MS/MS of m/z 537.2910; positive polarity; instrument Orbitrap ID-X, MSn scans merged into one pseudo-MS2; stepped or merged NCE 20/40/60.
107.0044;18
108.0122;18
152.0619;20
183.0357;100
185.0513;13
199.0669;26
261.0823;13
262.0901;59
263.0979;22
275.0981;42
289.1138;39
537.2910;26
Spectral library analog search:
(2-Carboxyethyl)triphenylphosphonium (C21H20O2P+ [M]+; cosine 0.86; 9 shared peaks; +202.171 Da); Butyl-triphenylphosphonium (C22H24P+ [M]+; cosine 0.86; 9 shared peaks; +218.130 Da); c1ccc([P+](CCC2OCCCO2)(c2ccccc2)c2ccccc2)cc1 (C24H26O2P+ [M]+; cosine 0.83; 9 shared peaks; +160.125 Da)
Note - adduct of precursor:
[M]+
Provide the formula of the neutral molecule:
C36H42O2P+
Substructure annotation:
ketone; benzene ring; long alkyl chain
Structural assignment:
C(CCCCCCCC[P+](c1ccccc1)(c1ccccc1)c1ccccc1)CC1=CC(=O)C(C)=C(C)C1=O
Proposed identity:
SKQ-1 ion
